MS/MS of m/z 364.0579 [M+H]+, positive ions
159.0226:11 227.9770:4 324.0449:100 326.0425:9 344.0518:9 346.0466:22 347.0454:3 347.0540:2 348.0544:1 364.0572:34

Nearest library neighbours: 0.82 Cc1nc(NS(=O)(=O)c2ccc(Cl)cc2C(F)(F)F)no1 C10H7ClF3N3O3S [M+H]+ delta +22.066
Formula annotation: C13H12F3N3O4S
Which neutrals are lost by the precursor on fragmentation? H2O (water) to 346.0466; FH (hydrogen fluoride) to 344.0518
Functional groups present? carboxylic acid, aniline nitrogen, sulfonamide, benzene ring, pyrazole, trifluoromethyl
Identify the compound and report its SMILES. CCn1cc(S(=O)(=O)Nc2ccc(C(=O)O)c(C(F)(F)F)c2)cn1
Instrument: Bruker timsTOF Pro 2
CE: 20 eV
CCS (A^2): 176.0
